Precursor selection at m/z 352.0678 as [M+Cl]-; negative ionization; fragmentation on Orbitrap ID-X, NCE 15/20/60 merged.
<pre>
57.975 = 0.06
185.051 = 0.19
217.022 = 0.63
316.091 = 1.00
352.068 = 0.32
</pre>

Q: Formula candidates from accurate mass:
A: C21H16ClN (+4.0 ppm), C16H16FN3OS (-4.5 ppm), C10H15F4N3O4 (-4.6 ppm); 28 CHNOPSFCl formulas within 5 ppm
Q: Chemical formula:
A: C16H16FN3OS
Q: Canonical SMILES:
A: c1(-c2cn3c(C(=O)NC(C)(C)C)csc3n2)ccc(F)cc1
